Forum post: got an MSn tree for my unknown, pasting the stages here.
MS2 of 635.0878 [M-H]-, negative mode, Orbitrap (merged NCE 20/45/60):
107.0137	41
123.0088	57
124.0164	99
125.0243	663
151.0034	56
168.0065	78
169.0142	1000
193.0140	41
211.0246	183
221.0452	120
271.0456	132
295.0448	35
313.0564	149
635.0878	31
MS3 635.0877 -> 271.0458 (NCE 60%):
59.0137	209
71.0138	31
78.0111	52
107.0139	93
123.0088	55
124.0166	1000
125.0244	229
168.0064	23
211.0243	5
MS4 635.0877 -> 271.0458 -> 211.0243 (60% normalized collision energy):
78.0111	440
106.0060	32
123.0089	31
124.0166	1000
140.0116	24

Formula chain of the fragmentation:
C27H23O18- -(C16H12O10)-> C11H11O8- -(C2H4O2)-> C9H7O6-
{"formula": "C27H24O18", "np_class": "Shikimates and Phenylpropanoids; Phenolic acids (C6-C1)", "name": "1,3,6-Tris-o-(3,4,5-trihydroxybenzoyl)hexopyranose", "smiles": "O=C(OCC1OC(OC(=O)c2cc(O)c(O)c(O)c2)C(O)C(OC(=O)c2cc(O)c(O)c(O)c2)C1O)c1cc(O)c(O)c(O)c1", "reported_from": "Euphorbia lunulata, Euphorbia fischeriana and others"}
